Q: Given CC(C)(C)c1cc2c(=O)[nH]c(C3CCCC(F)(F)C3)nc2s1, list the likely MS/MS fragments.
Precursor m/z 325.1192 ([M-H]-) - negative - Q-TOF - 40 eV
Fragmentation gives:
strong (>30%): 283.092 290.089 [C15H15FN2OS-] 305.113 [C16H18FN2OS-]
medium (5-30%): 207.060 [C10H11N2OS-] 233.076 [C12H13N2OS-] 285.107 [C16H17N2OS-] 289.083 [C15H14FN2OS-]
weak (<5%): 164.054 218.053 [C11H10N2OS-] 257.075 [C14H13N2OS-] 267.060 268.068 269.076 [C15H13N2OS-] 277.081 [C14H14FN2OS-] 325.119 [C16H19F2N2OS-]
